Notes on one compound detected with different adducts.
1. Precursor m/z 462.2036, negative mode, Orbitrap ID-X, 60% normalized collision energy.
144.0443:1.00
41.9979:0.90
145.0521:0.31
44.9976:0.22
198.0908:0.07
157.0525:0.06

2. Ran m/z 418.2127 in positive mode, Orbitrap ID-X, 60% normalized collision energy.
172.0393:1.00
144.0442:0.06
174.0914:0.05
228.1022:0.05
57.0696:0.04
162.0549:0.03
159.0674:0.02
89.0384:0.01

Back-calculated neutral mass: 417.2054 from 462.2036 as [M+HCOO]-, 417.2054 from 418.2127 as [M+H]+.
Formula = C25H27N3O3
Fragments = from the [M+HCOO]- precursor, 41.9979 CNO-
Class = Isoquinolones and derivatives
Smiles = c12cc(OC)ccc1[nH]cc2CCNC(=O)c1cn(CC(C)C)c(=O)c2ccccc12
